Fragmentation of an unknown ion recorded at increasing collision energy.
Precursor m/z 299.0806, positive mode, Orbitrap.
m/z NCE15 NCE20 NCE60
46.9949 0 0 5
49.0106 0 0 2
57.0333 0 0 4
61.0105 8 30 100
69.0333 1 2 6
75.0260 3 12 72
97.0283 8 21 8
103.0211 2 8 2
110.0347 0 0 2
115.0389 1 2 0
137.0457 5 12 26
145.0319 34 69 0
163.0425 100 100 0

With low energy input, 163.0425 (C6H11O3S+) is the prominent product ion; with high energy input, 61.0105 (C2H5S+) is.
Ion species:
[M+H]+
Label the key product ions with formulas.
163.0425 C6H11O3S+; 145.0319 C6H9O2S+; 137.0457 C5H5N4O+; 97.0283 C5H5O2+; 75.0260 C3H7S+; 61.0105 C2H5S+
Formula:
C11H14N4O4S
Molecule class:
5-deoxyribonucleosides / 5-deoxy-5-thionucleosides
Propose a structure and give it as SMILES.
CSCC1OC(n2cnc3c(=O)nc[nH]c32)C(O)C1O
Putative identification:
5'-Methylthioinosine
